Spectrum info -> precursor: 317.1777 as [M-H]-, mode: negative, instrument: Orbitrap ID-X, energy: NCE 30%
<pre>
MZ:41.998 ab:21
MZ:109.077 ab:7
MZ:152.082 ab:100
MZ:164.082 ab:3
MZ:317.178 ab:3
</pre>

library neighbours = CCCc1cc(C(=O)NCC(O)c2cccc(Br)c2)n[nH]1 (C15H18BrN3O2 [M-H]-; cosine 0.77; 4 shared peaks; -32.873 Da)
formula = C17H23FN4O
fragments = 152.082 C7H10N3O-, 109.077 C6H9N2-, 41.998 CNO-
smiles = CCCc1cc(C(=O)NCC(c2cccc(F)c2)N(C)C)n[nH]1
